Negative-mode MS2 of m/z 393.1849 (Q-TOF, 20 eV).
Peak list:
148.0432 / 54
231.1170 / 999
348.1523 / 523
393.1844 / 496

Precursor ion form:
[M-H]-
Molecular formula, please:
C20H30N2O4S
Substructure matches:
amide; methoxy; sulfonamide; benzene ring; piperidine
Tentative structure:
COCc1cccc(CC(=O)N2CCCC(S(=O)(=O)NC3CCCC3)C2)c1
Name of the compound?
N-cyclopentyl-1-{2-[3-(methoxymethyl)phenyl]acetyl}piperidine-3-sulfonamide
